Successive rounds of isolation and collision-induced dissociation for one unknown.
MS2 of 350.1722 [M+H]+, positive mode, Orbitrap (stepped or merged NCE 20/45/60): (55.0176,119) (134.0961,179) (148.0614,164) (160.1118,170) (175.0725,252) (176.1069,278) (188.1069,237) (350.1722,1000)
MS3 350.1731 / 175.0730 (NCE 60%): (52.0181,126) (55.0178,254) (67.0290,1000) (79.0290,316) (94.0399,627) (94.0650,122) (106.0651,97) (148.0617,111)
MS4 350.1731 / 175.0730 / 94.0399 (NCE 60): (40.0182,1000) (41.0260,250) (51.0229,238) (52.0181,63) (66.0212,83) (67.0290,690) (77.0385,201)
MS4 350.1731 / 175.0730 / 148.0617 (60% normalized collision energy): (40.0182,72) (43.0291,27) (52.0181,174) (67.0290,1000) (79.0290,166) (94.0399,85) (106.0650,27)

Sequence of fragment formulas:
C18H20N7O+, minus C11H13NO gives C7H7N6+, minus C3H3N3 gives C4H4N3+
C18H20N7O+, minus C11H13NO gives C7H7N6+, minus CHN gives C6H6N5+
{"formula": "C18H19N7O", "smiles": "CCN(C(=O)C1CN(c2cc(-n3cncn3)ncn2)C1)c1ccccc1"}
